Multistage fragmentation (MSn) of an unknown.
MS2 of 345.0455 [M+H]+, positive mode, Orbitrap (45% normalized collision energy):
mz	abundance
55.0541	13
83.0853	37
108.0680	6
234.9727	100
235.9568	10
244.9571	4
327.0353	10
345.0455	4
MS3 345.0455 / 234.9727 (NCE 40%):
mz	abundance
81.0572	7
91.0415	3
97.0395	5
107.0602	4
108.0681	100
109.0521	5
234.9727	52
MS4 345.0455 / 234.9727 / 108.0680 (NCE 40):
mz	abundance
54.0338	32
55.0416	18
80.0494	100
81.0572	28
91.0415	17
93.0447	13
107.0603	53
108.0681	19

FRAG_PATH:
C13H18IN2O+, minus C7H10O gives C6H8IN2+, minus I gives C6H8N2+
formula: C13H17IN2O
smiles: Cc1nc(NC(=O)C2CCCCC2)ccc1I
